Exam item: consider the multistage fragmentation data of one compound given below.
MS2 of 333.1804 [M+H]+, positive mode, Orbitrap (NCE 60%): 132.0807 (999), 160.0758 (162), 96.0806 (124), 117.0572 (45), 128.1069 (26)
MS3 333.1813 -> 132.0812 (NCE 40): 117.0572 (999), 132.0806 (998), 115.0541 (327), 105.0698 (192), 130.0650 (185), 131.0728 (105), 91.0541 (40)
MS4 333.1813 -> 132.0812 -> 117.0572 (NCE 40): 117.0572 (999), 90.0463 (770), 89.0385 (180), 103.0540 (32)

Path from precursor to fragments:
C18H25N2O4+ -(C9H15NO4)-> C9H10N+ -(CH3)-> C8H7N+
{"formula": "C18H24N2O4", "smiles": "COCC1(O)CCN(C(=O)CN2C(=O)CCc3ccccc32)CC1", "name": "1-{2-[4-hydroxy-4-(methoxymethyl)piperidin-1-yl]-2-oxoethyl}-1,2,3,4-tetrahydroquinolin-2-one"}
